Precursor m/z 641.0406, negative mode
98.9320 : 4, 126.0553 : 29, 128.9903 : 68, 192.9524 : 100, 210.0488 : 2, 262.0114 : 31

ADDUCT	[2M-H]-
FORMULA	C12H13ClFNO4S
FRAGMENTS	262.0114 C10H10ClFNO2S-, 126.0553 C6H8NO2-
SMILES	O=C(O)CN(C1CCC1)S(=O)(=O)c1ccc(F)cc1Cl
INSTRUMENT	Bruker timsTOF Pro 2
COLLISION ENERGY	60 eV
CCS	229.0
